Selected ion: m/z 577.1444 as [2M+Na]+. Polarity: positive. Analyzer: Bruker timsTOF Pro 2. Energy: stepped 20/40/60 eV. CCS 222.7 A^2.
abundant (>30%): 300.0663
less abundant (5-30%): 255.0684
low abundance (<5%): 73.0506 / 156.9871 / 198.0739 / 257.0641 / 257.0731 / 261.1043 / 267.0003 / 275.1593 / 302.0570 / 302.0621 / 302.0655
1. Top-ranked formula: C14H15NO3S
2. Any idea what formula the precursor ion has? C28H30N2NaO6S2+
3. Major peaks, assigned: 300.0663 C14H15NNaO3S+
4. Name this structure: N-[(2,3-dimethoxyphenyl)methyl]thiophene-3-carboxamide
5. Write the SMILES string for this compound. COc1cccc(CNC(=O)c2ccsc2)c1OC
